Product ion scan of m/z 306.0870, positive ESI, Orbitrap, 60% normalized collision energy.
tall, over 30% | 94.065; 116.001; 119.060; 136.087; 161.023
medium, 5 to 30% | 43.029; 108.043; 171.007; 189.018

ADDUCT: [M+H]+
NEUTRAL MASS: 305.0792
FRAGMENTS: 171.007 C5H4ClN4O+; 136.087 C7H10N3+; 119.060 C7H7N2+; 108.043 C4H4N4+; 94.065 C6H8N+; 43.029 CH3N2+
FORMULA: C12H12ClN7O
RDBE: 10
CLASS: Organoheterocyclic compounds > Diazines > Pyrazines
GROUPS: aniline nitrogen, guanidine, benzene ring, aryl chloride
SMILES: NC(=NC(=O)c1nc(Cl)c(N)nc1N)Nc1ccccc1
NAME: 3,5-diamino-6-chloro-N-(N-phenylcarbamimidoyl)pyrazine-2-carboxamide
